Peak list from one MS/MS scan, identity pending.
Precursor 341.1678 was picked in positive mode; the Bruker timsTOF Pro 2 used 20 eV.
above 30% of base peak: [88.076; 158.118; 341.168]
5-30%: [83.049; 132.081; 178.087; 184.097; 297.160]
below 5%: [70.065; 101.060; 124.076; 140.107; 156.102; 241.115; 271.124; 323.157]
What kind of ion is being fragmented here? [M+H]+
Major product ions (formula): 184.097 C9H14NO3+; 178.087 C10H12NO2+; 158.118 C8H16NO2+; 88.076 C4H10NO+; 83.049 C5H7O+
What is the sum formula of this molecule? C17H22F2N2O3
Ring/double-bond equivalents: 7
Contained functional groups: urea; benzene ring; morpholine; aryl fluoride
Write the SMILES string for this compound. O1CCC2(C1)CN(C(=O)NCCc1ccc(F)c(F)c1)CC(C)O2
